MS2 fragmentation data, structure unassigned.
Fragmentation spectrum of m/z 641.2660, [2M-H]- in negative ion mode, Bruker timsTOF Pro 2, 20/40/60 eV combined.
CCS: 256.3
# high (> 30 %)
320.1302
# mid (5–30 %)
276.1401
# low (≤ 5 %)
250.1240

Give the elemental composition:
C20H19NO3
Canonical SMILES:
O=C(Nc1ccc(C2CC2C(=O)O)cc1)c1ccc2c(c1)CCC2
